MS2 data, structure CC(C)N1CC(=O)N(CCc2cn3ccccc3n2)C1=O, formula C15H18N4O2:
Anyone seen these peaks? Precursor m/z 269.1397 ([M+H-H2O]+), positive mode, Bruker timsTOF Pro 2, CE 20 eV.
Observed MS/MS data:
         m/z       height
    132.0813           65
    144.0813           52
    172.0761           96
    198.1154            3
    200.0821          100
    213.1380            4
    241.1338           20
    269.1398           20
CCS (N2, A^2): 161.6
